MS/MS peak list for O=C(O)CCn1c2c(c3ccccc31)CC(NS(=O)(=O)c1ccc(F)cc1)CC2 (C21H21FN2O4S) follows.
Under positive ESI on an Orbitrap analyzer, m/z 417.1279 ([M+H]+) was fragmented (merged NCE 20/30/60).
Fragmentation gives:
strong [above 30% of base peak] | 182.0964 [C13H12N+], 242.1174 [C15H16NO2+]
medium [5-30%] | 167.0729, 168.0808 [C12H10N+], 169.0886, 170.0964 [C12H12N+], 180.0808 [C13H10N+], 216.1019 [C13H14NO2+]
